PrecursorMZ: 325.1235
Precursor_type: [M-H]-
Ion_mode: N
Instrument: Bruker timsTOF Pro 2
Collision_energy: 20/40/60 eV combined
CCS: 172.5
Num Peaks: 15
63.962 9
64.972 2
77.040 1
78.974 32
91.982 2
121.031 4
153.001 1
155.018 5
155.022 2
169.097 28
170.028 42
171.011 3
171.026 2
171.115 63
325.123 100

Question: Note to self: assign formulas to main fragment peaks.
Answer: 171.115 C8H15N2O2-; 170.028 C7H8NO2S-; 78.974 HNO2S-
Question: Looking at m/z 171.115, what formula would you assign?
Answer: C8H15N2O2-
Question: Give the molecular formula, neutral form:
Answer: C15H22N2O4S
Question: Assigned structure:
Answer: O=C(NCCO)C1CCN(S(=O)(=O)Cc2ccccc2)CC1
